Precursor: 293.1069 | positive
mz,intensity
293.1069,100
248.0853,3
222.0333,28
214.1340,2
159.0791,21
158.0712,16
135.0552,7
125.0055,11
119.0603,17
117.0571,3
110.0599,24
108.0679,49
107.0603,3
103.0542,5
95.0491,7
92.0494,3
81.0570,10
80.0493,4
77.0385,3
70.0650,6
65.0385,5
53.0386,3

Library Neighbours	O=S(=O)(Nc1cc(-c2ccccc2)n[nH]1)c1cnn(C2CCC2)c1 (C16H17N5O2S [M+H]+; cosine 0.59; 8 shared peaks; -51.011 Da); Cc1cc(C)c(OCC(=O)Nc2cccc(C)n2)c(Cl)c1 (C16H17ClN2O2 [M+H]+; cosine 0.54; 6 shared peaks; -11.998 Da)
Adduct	[M+H]+
Candidate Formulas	C13H22ClO3P (+0.4 ppm), C13H16N4O2S (+0.8 ppm), C10H17FN4O3S (-3.1 ppm); 19 CHNOPSFCl formulas within 5 ppm
Formula	C13H16N4O2S
Precursor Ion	C13H17N4O2S+
Fragments	222.0333 C9H8N3O2S+, 159.0791 C9H9N3+, 158.0712 C9H8N3+
Groups	sulfonamide, pyridine, pyrazole
Smiles	Cc1ccnc(-n2cc(S(=O)(=O)NC3(C)CC3)cn2)c1
Instrument	Orbitrap ID-X, MSn scans merged into one pseudo-MS2
Collision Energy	merged NCE 15/20/30/40/60
